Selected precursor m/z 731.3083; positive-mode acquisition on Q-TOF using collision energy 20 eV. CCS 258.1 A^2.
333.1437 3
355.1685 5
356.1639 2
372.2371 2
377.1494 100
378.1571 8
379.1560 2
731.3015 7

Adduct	[2M+Na]+
Formula	C18H19FN6O
Rdbe	12
Groups	amide, benzene ring, pyrimidine, aryl fluoride
Smiles	Cc1cc(N2CCCN(C(=O)c3cccc(F)c3)CC2)n2ncnc2n1
